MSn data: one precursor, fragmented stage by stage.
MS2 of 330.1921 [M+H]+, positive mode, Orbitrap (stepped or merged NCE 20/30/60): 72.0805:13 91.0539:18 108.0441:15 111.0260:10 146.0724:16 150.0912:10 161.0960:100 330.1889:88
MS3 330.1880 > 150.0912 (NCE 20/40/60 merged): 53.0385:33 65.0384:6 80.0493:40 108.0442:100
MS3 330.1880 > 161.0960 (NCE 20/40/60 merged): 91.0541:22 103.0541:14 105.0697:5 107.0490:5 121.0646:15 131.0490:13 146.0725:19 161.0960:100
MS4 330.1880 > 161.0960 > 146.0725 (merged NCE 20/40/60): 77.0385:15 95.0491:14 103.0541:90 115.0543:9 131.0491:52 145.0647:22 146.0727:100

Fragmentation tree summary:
C17H24N5O2+ -(C8H12N4O)-> C9H12NO+
Suggest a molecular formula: C17H23N5O2
Identify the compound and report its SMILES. CCc1cnc(N2CCC(N3CC(=O)N(C4CC4)C3=O)CC2)nc1
